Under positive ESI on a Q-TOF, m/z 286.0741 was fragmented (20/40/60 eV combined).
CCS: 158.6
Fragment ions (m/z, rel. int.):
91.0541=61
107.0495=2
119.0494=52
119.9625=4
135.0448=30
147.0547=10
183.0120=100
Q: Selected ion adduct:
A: [M+H]+
Q: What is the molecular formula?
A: C12H15NO5S
Q: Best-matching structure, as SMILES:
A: CC(C(=O)O)N(C)S(=O)(=O)c1ccc2c(c1)CCO2
Q: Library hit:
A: 2-(N-methyl-2,3-dihydro-1-benzofuran-5-sulfonamido)propanoic acid
